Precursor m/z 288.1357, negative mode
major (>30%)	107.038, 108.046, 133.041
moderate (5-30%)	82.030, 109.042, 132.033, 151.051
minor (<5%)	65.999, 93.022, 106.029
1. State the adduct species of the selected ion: [M-H]-
2. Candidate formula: C15H19N3O3
3. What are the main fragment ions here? 133.041 C7H5N2O-, 132.033 C7H4N2O-, 109.042 C5H5N2O-, 108.046 C6H6NO-, 107.038 C6H5NO-
4. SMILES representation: CCC(NC(=O)c1cncc(C)c1O)c1c(C)noc1C
5. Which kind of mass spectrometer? Bruker timsTOF Pro 2
6. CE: 60 eV
7. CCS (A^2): 170.5
